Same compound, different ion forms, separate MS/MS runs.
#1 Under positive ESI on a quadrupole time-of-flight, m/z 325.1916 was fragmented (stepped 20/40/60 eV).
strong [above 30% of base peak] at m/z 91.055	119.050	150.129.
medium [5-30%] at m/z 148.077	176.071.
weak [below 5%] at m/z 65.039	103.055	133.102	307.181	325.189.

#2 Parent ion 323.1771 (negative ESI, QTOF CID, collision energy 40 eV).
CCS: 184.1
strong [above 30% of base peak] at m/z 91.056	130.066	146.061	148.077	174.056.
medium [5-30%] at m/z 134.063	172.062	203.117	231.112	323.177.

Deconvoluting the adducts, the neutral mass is 324.1843 from 325.1916 as [M+H]+, 324.1844 from 323.1771 as [M-H]-.
Q: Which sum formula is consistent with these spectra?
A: C20H24N2O2
Q: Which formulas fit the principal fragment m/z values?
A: from the [M-H]- precursor, 174.056 C10H8NO2-; 148.077 C9H10NO-; 146.061 C9H8NO-; 130.066 C9H8N-; 91.056 C7H7-
Q: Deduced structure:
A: c1ccccc1CCC(C)NC(=O)CNC(=O)c1cccc(C)c1
